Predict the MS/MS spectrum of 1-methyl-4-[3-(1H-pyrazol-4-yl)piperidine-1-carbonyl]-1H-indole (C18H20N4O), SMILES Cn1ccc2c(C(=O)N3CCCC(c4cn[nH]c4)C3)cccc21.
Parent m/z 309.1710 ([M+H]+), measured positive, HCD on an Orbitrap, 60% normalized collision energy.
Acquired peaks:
54.0336|0.04 "C3H4N+"
55.0540|0.03 "C4H7+"
67.0539|0.04 "C5H7+"
80.0491|0.11 "C5H6N+"
81.0444|0.62 "C4H5N2+"
82.0648|0.05 "C5H8N+"
95.0488|0.03 "C6H7O+"
103.0538|0.21
106.0647|0.05 "C7H8N+"
107.0600|0.10 "C6H7N2+"
121.0756|0.03 "C7H9N2+"
128.0491|0.04 "C9H6N+"
130.0647|0.70 "C9H8N+"
133.0757|0.06 "C8H9N2+"
135.0913|0.04 "C8H11N2+"
146.0597|0.03 "C9H8NO+"
148.0753|0.95
158.0596|1.00 "C10H8NO+"
158.0715|0.31 "C9H8N3+"
